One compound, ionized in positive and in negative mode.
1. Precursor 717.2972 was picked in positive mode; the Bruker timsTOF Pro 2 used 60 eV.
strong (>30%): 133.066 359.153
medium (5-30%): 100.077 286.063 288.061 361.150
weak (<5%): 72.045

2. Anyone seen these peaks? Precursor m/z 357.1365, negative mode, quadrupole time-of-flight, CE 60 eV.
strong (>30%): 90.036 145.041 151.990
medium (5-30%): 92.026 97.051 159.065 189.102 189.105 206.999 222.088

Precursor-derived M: 358.1450 from 717.2972 as [2M+H]+, 358.1438 from 357.1365 as [M-H]-.
1. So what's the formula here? C20H23ClN2O2
2. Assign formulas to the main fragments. from the [M-H]- precursor, 189.102 C11H13N2O-, 151.990 C7H3ClNO-, 90.036 C6H4N-
3. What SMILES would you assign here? CCN(CC)C(=O)c1ccc(NC(=O)c2cccc(C)c2C)cc1Cl
4. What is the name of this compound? 2-chloro-4-(2,3-dimethylbenzamido)-N,N-diethylbenzamide
